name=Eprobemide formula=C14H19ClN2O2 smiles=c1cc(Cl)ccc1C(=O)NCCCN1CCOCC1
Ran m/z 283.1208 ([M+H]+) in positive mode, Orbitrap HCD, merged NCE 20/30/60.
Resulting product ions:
+ (≤ 5 %): 168.021	129.010. +++ (> 30 %): 283.121	196.052	138.994.
